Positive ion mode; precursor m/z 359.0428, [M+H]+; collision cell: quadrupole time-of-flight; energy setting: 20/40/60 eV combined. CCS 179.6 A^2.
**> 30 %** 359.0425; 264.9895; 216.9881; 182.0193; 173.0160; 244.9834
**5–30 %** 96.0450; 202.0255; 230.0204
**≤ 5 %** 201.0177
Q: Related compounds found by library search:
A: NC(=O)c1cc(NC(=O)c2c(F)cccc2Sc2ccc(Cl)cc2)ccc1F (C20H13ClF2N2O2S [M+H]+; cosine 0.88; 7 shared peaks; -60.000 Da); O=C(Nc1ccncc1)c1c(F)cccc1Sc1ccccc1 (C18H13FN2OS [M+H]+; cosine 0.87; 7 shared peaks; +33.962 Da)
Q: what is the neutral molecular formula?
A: C18H12ClFN2OS
Q: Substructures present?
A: amide, benzene ring, pyridine, aryl fluoride, aryl chloride
Q: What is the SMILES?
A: O=C(Nc1ccncc1)c1c(F)cccc1Sc1ccc(Cl)cc1
